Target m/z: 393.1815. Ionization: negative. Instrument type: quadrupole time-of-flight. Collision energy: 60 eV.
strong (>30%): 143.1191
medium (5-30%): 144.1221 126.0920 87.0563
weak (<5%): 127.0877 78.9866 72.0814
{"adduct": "[M+HCOO]-", "formula": "C14H28N4O4S", "smiles": "CCC(C)NC(=O)C(C)NC(=O)NC1CCN(S(C)(=O)=O)CC1", "name": "N-(butan-2-yl)-2-{[(1-methanesulfonylpiperidin-4-yl)carbamoyl]amino}propanamide"}
